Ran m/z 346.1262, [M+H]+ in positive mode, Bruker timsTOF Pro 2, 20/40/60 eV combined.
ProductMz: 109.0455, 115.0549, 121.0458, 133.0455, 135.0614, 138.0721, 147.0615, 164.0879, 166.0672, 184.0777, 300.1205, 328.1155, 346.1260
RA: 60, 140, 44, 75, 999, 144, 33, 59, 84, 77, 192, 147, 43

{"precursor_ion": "C19H18F2NO3+", "fragments": "328.1155 C19H16F2NO2+, 300.1205 C18H16F2NO+", "neutral_losses": "H2O (water) to 328.1155, CH2O2 (formic acid (or H2O + CO)) to 300.1205", "formula": "C19H17F2NO3", "smiles": "O=C(O)C(CNC(=O)C1CCc2cc(F)ccc21)c1ccc(F)cc1", "name": "3-[(5-fluoro-2,3-dihydro-1H-inden-1-yl)formamido]-2-(4-fluorophenyl)propanoic acid"}
